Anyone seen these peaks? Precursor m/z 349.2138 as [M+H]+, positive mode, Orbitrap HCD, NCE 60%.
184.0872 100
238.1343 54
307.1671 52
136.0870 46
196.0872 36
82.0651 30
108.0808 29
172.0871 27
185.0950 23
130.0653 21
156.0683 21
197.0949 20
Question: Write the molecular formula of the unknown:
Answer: C20H24N6
Question: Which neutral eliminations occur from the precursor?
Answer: C3H6 (propene) to 307.1671
Question: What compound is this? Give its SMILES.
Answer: CC(C)n1cnnc1C1CCN(c2ccnc(-c3ccccc3)n2)CC1
